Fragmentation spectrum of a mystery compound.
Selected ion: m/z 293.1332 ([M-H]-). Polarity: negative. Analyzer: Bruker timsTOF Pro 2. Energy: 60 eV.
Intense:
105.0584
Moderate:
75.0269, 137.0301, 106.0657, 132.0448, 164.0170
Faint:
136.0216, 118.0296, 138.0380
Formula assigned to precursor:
C15H21N2O2S-
Assign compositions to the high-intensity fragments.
137.0301 C7H7NS-; 105.0584 C7H7N-; 75.0269 C3H7S-
What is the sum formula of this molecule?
C15H22N2O2S
Which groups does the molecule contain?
amide, secondary amine, thioether, benzene ring, morpholine
SMILES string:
C1OCCNC1C(=O)Nc1cccc(CSC(C)C)c1
